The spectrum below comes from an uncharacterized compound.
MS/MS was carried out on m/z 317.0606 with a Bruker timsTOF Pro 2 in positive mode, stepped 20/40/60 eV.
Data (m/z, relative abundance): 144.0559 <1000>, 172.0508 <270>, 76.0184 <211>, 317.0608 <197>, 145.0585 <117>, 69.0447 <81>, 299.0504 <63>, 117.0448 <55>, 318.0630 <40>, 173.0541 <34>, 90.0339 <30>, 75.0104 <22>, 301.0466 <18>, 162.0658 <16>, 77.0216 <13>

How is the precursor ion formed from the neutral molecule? [M+H]+. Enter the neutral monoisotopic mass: 316.0527. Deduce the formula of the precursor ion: C15H11ClFN4O+. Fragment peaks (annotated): 299.0504 C15H9ClFN4+, 172.0508 C9H6N3O+, 144.0559 C8H6N3+, 76.0184 C5H2N+, 69.0447 C3H5N2+. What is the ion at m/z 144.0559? C8H6N3+. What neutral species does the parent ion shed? H2O (water) to 299.0504. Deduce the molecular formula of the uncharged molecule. C15H10ClFN4O. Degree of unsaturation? 12. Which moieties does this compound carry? amide; benzene ring; pyridine; pyrazole; aryl fluoride; aryl chloride. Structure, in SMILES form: O=C(Nc1cc(F)cc(Cl)c1)c1cc(-n2cccn2)ccn1.
